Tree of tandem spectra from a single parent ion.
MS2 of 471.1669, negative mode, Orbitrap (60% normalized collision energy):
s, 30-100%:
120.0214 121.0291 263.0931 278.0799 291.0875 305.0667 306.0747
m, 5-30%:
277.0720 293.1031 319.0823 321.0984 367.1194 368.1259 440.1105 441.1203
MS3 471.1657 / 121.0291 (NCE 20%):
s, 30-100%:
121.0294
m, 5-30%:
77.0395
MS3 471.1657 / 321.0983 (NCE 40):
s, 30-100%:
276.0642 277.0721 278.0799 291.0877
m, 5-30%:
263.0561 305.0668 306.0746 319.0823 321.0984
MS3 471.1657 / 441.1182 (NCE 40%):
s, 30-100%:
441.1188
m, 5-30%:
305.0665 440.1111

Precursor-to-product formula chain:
C26H23N4O5-, minus C19H18N4O3 gives C7H5O2-
C26H23N4O5-, minus C9H10O2 gives C17H13N4O3-
C26H23N4O5-, minus C2H6 gives C24H17N4O5-
Which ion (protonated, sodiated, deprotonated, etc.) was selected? [M-H]-. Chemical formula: C26H24N4O5. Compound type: Benzene and substituted derivatives / Anilides. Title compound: Lotamilast. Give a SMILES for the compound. CNc1nc(-c2cccc(NC(=O)c3ccc(C(=O)OC)cc3)c2)c2cc(OC)c(OC)cc2n1.
